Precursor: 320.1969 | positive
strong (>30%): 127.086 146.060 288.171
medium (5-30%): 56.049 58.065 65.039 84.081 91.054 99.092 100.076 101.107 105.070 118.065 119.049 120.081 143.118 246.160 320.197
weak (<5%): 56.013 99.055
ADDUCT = [M+H]+
FORMULA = C17H25N3O3
FRAGMENTS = 288.171 C16H22N3O2+, 146.060 C9H8NO+, 143.118 C7H15N2O+, 127.086 C6H11N2O+, 100.076 C5H10NO+, 91.054 C7H7+, 84.081 C5H10N+, 58.065 C3H8N+
DIAGNOSTIC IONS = 91.054 = benzyl/tropylium
NAME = 4-acetyl-N-{[2-(methoxymethyl)phenyl]methyl}-1,4-diazepane-1-carboxamide
SMILES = CC(=O)N1CCCN(C(=O)NCc2ccccc2COC)CC1
INSTRUMENT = Orbitrap ID-X, MSn scans merged into one pseudo-MS2
COLLISION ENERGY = NCE 15/20/30/40/60 merged
